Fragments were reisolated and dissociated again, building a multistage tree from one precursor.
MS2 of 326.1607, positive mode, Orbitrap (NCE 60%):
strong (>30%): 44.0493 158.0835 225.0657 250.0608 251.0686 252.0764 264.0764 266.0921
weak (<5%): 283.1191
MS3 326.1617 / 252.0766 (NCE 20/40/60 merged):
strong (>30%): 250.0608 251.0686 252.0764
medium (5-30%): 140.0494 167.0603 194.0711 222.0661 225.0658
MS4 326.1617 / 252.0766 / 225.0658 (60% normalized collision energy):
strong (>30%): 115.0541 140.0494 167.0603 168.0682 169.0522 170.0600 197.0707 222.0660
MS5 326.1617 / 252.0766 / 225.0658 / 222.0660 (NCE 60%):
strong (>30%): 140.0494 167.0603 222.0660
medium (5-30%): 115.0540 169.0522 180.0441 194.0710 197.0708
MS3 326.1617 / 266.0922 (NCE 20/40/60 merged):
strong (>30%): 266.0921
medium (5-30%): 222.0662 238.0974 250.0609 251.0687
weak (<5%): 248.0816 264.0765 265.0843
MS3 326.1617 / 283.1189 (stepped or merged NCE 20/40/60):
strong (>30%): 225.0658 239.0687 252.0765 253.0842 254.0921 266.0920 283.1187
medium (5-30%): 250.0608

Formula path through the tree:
C17H20N5O2+, minus C3H10N2 gives C14H10N3O2+, minus CHN gives C13H9N2O2+
C17H20N5O2+, minus C2H8N2 gives C15H12N3O2+
C17H20N5O2+, minus C2H5N gives C15H15N4O2+
1. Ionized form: [M+H]+
2. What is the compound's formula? C17H19N5O2
3. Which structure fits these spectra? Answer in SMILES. NCCNc1ccc(NCCN)c2c1C(=O)c1ccncc1C2=O
4. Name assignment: Pixantrone
